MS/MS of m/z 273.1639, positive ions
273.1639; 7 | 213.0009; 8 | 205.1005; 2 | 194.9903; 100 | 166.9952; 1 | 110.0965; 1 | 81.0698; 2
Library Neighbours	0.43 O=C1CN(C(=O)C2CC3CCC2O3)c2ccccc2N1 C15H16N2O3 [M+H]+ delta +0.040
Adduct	[M+H-H2O]+
Candidate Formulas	C11H20F2N6O (+1.8 ppm), C13H26N2O3S (+2.7 ppm), C18H23FO2 (-3.5 ppm), C16H22F4 (+4.9 ppm); 8 CHNOPSFCl formulas within 5 ppm
Formula	C13H26N2O3S
Instrument	Orbitrap ID-X
Collision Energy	NCE 15
